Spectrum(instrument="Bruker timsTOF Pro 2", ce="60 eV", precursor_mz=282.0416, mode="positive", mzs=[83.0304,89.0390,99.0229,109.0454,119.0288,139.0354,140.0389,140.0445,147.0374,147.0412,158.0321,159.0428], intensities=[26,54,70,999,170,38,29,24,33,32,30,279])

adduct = [M+H]+
formula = C10H10F3NO3S
smiles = NC(=O)CS(=O)(=O)Cc1cccc(C(F)(F)F)c1
